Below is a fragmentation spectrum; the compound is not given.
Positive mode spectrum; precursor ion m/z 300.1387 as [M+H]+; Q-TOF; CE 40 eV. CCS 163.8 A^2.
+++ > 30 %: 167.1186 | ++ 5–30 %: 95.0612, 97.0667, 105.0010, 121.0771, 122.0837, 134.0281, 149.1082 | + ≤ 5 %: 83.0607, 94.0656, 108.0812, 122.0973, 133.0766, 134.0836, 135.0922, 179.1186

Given [M+H]+, one obtains M = 300.1387 - 1.0073 = 299.1314 Da.
Mass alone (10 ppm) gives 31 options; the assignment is C13H21N3O3S, error +3.5 ppm, RDBE 5.
Peak-by-peak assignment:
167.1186 C9H15N2O+, loss of C4H7NO2S
149.1082 C9H13N2+, loss of C4H9NO3S
134.0281 C4H8NO2S+, loss of C9H14N2O
121.0771 C7H9N2+, loss of C6H13NO3S
105.0010 C3H5O2S+, loss of C10H17N3O
97.0667 C6H9O+, loss of C7H13N3O2S
95.0612 C5H7N2+, loss of C8H15NO3S
Explained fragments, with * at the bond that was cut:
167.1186 *C1CCCOC1c1ccnn1C
134.0281 *CNS(=O)(=O)C1CC1
105.0010 *S(=O)(=O)C1CC1
97.0667 *CC1CCCOC1*
These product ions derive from S(=O)(=O)(NCC1CCCOC1c1ccnn1C)C1CC1, molecular formula C13H21N3O3S.
